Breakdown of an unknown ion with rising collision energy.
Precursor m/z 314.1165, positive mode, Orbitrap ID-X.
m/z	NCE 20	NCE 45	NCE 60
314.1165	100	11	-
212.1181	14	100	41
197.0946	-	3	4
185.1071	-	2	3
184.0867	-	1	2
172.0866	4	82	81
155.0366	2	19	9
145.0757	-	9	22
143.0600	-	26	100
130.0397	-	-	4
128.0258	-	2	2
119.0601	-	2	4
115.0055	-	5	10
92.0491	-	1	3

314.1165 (C16H17ClN5+) is most intense at low collision energy but is overtaken by 143.0600 (C9H7N2+) at high collision energy.
Ionized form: [M+H]+
Predicted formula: C16H16ClN5
Deduced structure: c1ccc2nc(N3CC(Cn4cc(Cl)cn4)C3)c(C)nc2c1
